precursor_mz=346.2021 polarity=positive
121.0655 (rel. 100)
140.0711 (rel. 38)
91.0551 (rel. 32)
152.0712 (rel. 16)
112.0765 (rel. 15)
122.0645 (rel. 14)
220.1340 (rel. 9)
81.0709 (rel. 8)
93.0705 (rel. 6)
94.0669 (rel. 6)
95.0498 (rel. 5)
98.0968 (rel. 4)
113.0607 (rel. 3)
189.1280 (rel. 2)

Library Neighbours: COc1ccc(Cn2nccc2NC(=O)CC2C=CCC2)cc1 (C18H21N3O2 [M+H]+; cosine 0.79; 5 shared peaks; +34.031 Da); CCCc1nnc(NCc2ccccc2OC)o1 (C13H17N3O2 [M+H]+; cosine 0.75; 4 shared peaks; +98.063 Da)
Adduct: [M+H]+
Candidate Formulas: C20H27NO4 (+2.4 ppm), C10H29Cl2N9 (+7.3 ppm), C11H26F3N7S (+7.5 ppm); 27 CHNOPSFCl formulas within 10 ppm
Formula: C20H27NO4
Smiles: COc1ccccc1C1(CNC(=O)C2CCC(C(=O)O)C2)CCCC1
Name: rac-(1R,3S)-3-({[1-(2-methoxyphenyl)cyclopentyl]methyl}carbamoyl)cyclopentane-1-carboxylic acid
Instrument: Bruker timsTOF Pro 2
Collision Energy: 40 eV
Ccs: 183.7
